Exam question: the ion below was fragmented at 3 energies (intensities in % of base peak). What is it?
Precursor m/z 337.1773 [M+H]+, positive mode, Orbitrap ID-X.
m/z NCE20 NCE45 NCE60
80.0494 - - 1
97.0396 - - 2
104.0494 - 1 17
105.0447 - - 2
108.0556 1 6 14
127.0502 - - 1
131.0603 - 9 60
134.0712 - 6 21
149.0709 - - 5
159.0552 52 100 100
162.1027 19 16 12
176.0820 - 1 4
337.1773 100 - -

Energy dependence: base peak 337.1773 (C18H21N6O+) at low CE -> 159.0552 (C9H7N2O+) at high CE.
Q: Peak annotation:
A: 162.1027 C9H12N3+, 159.0552 C9H7N2O+, 134.0712 C7H8N3+, 131.0603 C8H7N2+, 108.0556 C5H6N3+
Q: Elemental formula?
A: C18H20N6O
Q: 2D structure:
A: Cc1cnc2cc(C(=O)NC3CCCN(c4ncccn4)C3)ccn12
